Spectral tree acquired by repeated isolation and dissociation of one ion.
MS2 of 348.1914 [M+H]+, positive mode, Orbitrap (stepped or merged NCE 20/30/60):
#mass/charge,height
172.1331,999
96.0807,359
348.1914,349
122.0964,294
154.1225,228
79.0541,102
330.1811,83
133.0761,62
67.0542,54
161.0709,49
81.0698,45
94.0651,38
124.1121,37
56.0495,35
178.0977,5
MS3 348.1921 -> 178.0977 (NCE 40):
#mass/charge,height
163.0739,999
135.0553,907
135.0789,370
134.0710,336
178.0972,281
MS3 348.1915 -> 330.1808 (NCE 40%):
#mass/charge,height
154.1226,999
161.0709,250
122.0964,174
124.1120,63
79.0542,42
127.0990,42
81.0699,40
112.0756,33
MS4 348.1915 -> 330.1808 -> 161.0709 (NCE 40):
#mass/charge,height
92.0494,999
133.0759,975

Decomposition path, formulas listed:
C18H26N3O4+ -(C9H14O3)-> C9H12N3O+
C18H26N3O4+ -(H2O)-> C18H24N3O3+ -(C9H15NO2)-> C9H9N2O+
Formula	C18H25N3O4
Smiles	COCC1(O)CCN(C(C)C(=O)N2CC(=O)Nc3ccccc32)CC1
